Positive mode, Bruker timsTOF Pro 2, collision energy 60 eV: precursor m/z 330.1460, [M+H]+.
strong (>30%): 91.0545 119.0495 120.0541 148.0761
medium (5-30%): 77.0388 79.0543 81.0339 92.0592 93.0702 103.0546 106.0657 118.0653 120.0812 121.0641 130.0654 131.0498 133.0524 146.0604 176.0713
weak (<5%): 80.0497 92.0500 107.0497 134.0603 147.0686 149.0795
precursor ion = C17H20N3O4+
diagnostic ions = 91.0545 = benzyl/tropylium, 77.0388 = phenyl
formula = C17H19N3O4
smiles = N(C)(Cc1ccco1)C(=O)NC(C)c1ccc2c(c1)NC(=O)CO2
